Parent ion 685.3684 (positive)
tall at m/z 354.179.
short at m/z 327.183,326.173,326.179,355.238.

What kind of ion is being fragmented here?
[2M+Na]+
Best-fit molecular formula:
C18H25N3O3
For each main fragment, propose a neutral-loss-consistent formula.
354.179 C18H25N3NaO3+
Structure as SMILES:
CN1CCN(C(=O)CN2CCCCC(O)C2=O)Cc2ccccc21
MS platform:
Bruker timsTOF Pro 2
Collision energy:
60 eV
CCS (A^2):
253.3
